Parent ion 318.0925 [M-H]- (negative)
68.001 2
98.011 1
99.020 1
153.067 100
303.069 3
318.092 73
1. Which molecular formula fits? C15H17N3O3S
2. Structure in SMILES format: COc1ccc(-c2nsc(NC(=O)COCC3CC3)n2)cc1
3. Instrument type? Bruker timsTOF Pro 2
4. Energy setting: 20/40/60 eV combined
5. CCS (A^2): 182.6
